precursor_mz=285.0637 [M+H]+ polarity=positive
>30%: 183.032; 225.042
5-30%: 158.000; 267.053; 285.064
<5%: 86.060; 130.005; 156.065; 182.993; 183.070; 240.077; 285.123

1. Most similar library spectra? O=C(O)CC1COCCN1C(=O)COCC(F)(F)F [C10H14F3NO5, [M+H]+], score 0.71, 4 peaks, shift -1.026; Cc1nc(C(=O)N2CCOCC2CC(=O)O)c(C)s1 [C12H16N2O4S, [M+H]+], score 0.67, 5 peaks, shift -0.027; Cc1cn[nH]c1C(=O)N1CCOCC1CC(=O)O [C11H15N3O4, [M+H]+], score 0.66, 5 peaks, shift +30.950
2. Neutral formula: C12H13ClN2O4
3. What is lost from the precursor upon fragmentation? H2O (water) to 267.053; C2H4O2 (acetic acid) to 225.042
4. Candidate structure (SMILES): c1(Cl)ccc(C(=O)N2CCOCC2CC(=O)O)nc1
5. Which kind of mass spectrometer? Orbitrap ID-X
6. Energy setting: NCE 20%
